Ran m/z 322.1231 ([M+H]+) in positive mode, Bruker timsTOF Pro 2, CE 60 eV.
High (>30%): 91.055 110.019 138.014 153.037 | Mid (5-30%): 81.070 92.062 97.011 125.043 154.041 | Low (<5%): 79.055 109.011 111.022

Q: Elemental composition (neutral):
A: C15H19N3O3S
Q: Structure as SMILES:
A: CCc1sc(C(=O)NC2(c3ncon3)CCOCC2)cc1C
